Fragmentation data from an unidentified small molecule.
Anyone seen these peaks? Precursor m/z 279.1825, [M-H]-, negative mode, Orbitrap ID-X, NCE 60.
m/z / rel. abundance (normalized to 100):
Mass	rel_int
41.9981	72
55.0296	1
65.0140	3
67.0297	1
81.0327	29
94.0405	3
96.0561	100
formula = C14H24N4O2
smiles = C1CCCC(C(C)(CO)NC(=O)Nc2ccnn2C)C1
name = 1-(2-cyclohexyl-1-hydroxypropan-2-yl)-3-(1-methyl-1H-pyrazol-5-yl)urea
